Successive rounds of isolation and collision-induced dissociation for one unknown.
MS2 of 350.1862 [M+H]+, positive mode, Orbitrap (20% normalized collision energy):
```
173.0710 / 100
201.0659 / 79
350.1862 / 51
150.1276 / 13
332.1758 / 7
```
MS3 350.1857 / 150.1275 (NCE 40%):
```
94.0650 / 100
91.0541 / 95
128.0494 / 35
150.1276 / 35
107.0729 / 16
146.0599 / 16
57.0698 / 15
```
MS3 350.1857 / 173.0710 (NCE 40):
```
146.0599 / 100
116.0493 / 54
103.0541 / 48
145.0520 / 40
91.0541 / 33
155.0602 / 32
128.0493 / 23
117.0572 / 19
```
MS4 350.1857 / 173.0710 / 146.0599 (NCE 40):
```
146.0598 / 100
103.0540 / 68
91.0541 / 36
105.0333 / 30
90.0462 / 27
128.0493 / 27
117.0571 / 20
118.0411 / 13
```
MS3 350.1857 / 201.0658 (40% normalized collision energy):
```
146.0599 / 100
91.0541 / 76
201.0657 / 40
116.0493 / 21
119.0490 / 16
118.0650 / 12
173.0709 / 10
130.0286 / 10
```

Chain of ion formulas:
C21H24N3O2+, minus C11H8N2O2 gives C10H16N+
C21H24N3O2+, minus C11H15NO gives C10H9N2O+, minus CHN gives C9H8NO+
C21H24N3O2+, minus C10H15N gives C11H9N2O2+
{"formula": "C21H23N3O2", "smiles": "CCCCc1ccc(NC(=O)Cc2nn(C)c(=O)c3ccccc23)cc1"}
